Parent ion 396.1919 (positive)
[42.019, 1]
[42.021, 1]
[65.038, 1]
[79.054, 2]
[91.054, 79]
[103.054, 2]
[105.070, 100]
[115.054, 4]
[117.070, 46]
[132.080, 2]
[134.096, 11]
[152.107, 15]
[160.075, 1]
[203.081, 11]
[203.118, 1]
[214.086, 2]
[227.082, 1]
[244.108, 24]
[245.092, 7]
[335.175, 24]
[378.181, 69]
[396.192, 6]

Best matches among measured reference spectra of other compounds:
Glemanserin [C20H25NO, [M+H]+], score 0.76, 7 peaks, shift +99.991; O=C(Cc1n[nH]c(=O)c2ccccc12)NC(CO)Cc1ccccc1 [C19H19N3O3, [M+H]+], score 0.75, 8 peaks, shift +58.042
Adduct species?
[M+H]+
Q: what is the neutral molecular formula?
C22H25N3O4
The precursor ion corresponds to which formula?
C22H26N3O4+
Structure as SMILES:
c1ccc(CCN2C(=O)NC(CC(=O)NC(CO)Cc3ccccc3)C2=O)cc1
Which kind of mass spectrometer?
Orbitrap ID-X
CE:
NCE 20/30/60 merged
